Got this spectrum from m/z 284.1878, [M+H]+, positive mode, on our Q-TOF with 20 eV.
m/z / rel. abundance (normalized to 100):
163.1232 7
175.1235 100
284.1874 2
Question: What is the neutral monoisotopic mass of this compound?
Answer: 283.1797
Question: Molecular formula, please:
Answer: C16H21N5
Question: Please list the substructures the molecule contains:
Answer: pyridine; pyrrolidine; pyrimidine
Question: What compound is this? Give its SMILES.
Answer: c1(N2CCCC2)nc(C)ccc1CNc1nccc(C)n1
